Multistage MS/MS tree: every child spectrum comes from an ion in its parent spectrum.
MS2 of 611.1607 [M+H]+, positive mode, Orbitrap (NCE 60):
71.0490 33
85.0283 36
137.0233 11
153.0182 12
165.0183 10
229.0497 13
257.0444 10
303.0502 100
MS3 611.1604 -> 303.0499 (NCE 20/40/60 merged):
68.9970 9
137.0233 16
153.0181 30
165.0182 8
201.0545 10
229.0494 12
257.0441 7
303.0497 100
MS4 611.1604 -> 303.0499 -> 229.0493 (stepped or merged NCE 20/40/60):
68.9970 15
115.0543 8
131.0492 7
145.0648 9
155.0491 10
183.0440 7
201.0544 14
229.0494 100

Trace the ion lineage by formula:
C27H31O16+ -(C12H20O9)-> C15H11O7+
Question: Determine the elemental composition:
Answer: C27H30O16
Question: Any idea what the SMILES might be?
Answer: C1(Oc2c(-c3ccc(O)c(O)c3)oc3cc(O)cc(O)c3c2=O)OC(COC2OC(C)C(O)C(O)C2O)C(O)C(O)C1O
Question: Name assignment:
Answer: RUTIN
